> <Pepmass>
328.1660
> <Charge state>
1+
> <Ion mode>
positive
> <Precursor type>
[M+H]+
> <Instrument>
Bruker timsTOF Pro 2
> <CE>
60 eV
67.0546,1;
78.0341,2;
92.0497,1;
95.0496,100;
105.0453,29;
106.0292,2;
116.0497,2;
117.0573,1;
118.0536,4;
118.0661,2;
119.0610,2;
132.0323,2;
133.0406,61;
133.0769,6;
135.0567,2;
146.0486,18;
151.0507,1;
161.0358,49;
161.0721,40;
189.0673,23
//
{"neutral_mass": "327.1583", "candidate_formulas": "C18H21N3O3 (+1.3 ppm), C16H26NO4P (-3.7 ppm), C14H25F3NO2P (+3.7 ppm), C10H26ClN7OS (-6.4 ppm), C11H26FN5OS2 (+7.5 ppm); 36 CHNOPSFCl formulas within 10 ppm", "formula": "C18H21N3O3", "fragments": "161.0721 C9H9N2O+; 161.0358 C8H5N2O2+; 133.0406 C7H5N2O+; 105.0453 C6H5N2+; 95.0496 C6H7O+", "groups": "amide, benzene ring, furan, imidazole", "smiles": "CCN(Cc1occc1C)C(=O)c1ccc2c(c1)[nH]c(=O)n2CC", "name": "N,1-diethyl-N-[(3-methylfuran-2-yl)methyl]-2-oxo-2,3-dihydro-1H-1,3-benzodiazole-5-carboxamide"}
